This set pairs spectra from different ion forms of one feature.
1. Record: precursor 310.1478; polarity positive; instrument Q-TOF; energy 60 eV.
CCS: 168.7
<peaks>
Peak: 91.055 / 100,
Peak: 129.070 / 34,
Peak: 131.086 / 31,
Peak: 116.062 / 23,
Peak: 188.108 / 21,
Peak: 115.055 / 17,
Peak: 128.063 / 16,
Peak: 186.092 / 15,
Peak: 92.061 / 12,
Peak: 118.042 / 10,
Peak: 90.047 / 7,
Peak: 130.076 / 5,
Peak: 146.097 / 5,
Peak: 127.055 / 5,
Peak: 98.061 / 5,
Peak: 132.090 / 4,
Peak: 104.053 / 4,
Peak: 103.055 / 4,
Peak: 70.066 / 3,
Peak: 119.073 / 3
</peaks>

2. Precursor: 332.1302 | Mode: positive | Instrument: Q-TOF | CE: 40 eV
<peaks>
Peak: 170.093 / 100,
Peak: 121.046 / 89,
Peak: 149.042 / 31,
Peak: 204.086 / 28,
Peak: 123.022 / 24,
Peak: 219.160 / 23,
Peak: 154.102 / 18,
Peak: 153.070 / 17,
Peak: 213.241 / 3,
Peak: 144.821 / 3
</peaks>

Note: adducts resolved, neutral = 309.1405 from 310.1478 as [M+H]+; 309.1410 from 332.1302 as [M+Na]+.
1. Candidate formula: C16H23NO3S
2. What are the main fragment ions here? from the [M+Na]+ precursor, 170.093 C10H13NNa+
3. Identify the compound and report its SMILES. CC(C)(C)S(=O)(=O)CC(=O)N1CCCC1c1ccccc1
